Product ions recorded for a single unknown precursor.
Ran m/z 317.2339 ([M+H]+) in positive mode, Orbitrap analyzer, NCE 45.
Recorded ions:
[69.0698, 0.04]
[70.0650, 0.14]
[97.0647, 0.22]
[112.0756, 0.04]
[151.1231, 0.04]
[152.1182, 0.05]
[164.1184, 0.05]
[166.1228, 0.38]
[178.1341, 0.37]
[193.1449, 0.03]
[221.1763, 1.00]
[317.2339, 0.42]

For [M+H]+ the neutral molecule weighs 317.2339 - 1.0073 = 316.2266.
Considering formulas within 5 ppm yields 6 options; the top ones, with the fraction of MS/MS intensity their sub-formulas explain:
C18H28N4O +1.0 ppm, 100%
C8H26F2N10O +2.3 ppm, 79%
C15H29FN4O2 -2.6 ppm, 39%
C16H33N2O2P -4.2 ppm, 36%
Highest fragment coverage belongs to C18H28N4O, which deviates by +1.0 ppm and has RDBE 7.
Assigned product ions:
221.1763 C12H21N4+, loss of C6H8O
178.1341 C10H16N3+, loss of C8H13NO
166.1228 C10H16NO+, loss of C8H13N3
164.1184 C9H14N3+, loss of C9H15NO
152.1182 C8H14N3+, loss of C10H15NO
97.0647 C6H9O+, loss of C12H20N4
70.0650 C4H8N+, loss of C14H21N3O
Bond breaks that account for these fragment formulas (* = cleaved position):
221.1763 *N1CCN(c2cc(C)nc(C(C)C)n2)CC1
166.1228 *CCN(CC*)C(=O)C1CC1(C)C
152.1182 *N(*)c1cc(C)nc(C(C)C)n1
97.0647 *C(=O)C1CC1(C)C
Pretty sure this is C1CN(c2cc(C)nc(C(C)C)n2)CCN1C(=O)C1CC1(C)C - formula checks out as C18H28N4O.
